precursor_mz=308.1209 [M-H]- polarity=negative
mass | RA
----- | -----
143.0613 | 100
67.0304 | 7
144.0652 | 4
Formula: C18H16FN3O
Smiles: Cc1cc(CNC(=O)c2ccc(-n3ccnc3)cc2)ccc1F
Instrument: Bruker timsTOF Pro 2
Collision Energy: 40 eV
Ccs: 181.8
